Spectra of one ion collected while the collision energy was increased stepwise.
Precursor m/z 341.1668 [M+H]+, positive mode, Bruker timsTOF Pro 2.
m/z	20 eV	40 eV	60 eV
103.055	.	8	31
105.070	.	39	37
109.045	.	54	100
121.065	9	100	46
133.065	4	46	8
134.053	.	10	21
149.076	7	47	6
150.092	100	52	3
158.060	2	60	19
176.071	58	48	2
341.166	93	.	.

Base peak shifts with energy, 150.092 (C9H12NO+) first, then 109.045 (C7H6F+) at the top of the ramp.
1. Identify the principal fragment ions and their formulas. 176.071 C10H10NO2+, 158.060 C10H8NO+, 150.092 C9H12NO+, 149.076 C10H10F+, 134.053 C9H7F+, 133.065 C9H9O+, 121.065 C8H9O+, 109.045 C7H6F+
2. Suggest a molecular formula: C20H21FN2O2
3. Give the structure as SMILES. N1(C(=O)NC2CC(c3ccccc3F)C2)CCc2ccc(O)cc2C1
